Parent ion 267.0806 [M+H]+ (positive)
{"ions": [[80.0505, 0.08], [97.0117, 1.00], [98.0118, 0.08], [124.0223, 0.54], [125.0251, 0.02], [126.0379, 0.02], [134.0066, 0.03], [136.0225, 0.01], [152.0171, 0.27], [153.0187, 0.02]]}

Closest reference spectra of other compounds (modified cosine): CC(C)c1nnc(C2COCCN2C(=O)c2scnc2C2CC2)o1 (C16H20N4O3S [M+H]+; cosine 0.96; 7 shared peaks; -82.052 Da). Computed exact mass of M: 266.0725. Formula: C12H14N2O3S. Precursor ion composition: C12H15N2O3S+. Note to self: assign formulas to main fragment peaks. 152.0171 C7H6NOS+; 124.0223 C6H6NS+; 80.0505 C5H6N+. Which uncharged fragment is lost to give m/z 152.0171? C5H9NO2. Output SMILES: O=C(O)CN(C(=O)c1scnc1C1CC1)C1CC1. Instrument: Bruker timsTOF Pro 2. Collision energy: 40 eV. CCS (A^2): 157.3.
